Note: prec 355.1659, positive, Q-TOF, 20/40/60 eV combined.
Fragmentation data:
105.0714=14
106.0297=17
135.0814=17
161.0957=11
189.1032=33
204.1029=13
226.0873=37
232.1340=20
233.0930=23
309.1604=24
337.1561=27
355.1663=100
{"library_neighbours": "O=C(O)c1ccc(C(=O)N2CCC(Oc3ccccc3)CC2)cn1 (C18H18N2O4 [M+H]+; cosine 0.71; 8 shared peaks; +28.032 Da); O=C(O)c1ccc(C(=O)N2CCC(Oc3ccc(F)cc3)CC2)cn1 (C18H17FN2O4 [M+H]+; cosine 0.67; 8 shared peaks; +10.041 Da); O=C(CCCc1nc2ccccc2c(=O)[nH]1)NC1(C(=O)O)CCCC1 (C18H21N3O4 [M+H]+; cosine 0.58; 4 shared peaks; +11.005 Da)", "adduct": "[M+H]+", "formula": "C20H22N2O4", "fragments": "337.1561 C20H21N2O3+, 309.1604 C19H21N2O2+, 233.0930 C12H13N2O3+, 232.1340 C14H18NO2+, 189.1032 C11H13N2O+, 135.0814 C9H11O+, 106.0297 C6H4NO+, 105.0714 C8H9+", "groups": "carboxylic acid, amide, benzene ring, pyridine, piperidine", "smiles": "O(c1ccc(C)c(C)c1)C1CCN(C(=O)c2ccc(C(=O)O)nc2)CC1"}
